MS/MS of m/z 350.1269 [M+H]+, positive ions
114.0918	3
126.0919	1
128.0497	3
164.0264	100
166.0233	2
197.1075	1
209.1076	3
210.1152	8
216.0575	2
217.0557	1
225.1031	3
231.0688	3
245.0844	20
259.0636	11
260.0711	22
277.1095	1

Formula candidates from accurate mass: C9H22Cl2FN7O2 (0.0 ppm), C17H20ClN3O3 (+0.9 ppm), C10H25ClN3O6P (+7.7 ppm), C10H19N7O5S (+8.0 ppm), C13H21F5NO2P (-9.7 ppm); 80 CHNOPSFCl formulas within 10 ppm
Candidate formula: C17H20ClN3O3
Interpreted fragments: 259.0636 C14H12ClN2O+; 245.0844 C14H14ClN2+; 231.0688 C13H12ClN2+; 164.0264 C9H7ClN+; 114.0918 C6H12NO+
Give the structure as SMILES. COCC1(C(N)=O)CCCN1C(=O)Cn1ccc2ccc(Cl)cc21
MS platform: Bruker timsTOF Pro 2
Which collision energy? 40 eV
CCS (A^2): 175.5
